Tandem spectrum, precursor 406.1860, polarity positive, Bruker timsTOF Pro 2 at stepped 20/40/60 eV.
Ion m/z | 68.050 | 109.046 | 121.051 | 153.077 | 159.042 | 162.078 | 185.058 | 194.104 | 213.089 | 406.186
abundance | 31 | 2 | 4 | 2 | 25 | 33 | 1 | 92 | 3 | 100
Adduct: [M+H]+
Fragments: 194.104 C8H12N5O+, 159.042 C8H6F3+, 68.050 C4H6N+
Formula: C20H22F3N5O
Groups: methoxy, benzene ring, pyrimidine, trifluoromethyl
Smiles: COCc1cc(N(C)C2CCCC2c2ccc(C(F)(F)F)cc2)n2ncnc2n1
